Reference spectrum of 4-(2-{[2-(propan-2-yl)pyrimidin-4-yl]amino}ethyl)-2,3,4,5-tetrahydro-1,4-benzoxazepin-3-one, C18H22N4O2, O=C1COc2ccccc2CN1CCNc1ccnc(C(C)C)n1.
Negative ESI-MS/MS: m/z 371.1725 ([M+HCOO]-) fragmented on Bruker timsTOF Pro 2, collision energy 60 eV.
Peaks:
over 30% at m/z 136.087 [C7H10N3-].
5 to 30% at m/z 106.042 [C5H4N3-]; 134.060 [C8H8NO-]; 107.051 [C7H7O-]; 144.045 [C9H6NO-]; 93.035 [C6H5O-]; 67.029 [C3H3N2-]; 119.048 [C8H7O-].
up to 5% at m/z 160.041 [C9H6NO2-]; 144.057 [C8H6N3-]; 150.104 [C8H12N3-].
CCS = 187.6
